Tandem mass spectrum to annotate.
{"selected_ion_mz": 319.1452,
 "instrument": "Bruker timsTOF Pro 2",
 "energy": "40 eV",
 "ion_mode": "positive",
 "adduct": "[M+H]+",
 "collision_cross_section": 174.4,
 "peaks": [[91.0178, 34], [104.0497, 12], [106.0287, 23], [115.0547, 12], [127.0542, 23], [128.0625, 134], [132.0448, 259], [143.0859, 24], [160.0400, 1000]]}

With [M+H]+ as the ion type, we get M = 319.1452 - 1.0073 = 318.1379.
A 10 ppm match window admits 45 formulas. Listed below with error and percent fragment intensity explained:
C17H19FN2O3 -0.1 ppm, 100%
C10H19FN8OS -2.3 ppm, 98%
C11H20FN6O2P +3.1 ppm, 98%
C20H18N2O2 +3.4 ppm, 100%
C17H22N2O2S -7.2 ppm, 100%
Result: C20H18N2O2 (+3.4 ppm, RDBE 13). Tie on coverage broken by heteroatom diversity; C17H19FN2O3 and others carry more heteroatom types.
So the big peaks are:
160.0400 C9H6NO2+, loss of C11H13N
132.0448 C8H6NO+, loss of C12H13NO
128.0625 C10H8+, loss of C10H11N2O2
91.0178 C6H3O+, loss of C14H16N2O
Substructures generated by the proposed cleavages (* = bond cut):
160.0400 *C(=O)c1cccc2oc(C)nc12
132.0448 *c1cccc2oc(C)nc12
It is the C20H18N2O2 compound drawn as Cc1nc2c(C(=O)N3Cc4ccccc4C4(CC4)C3)cccc2o1.
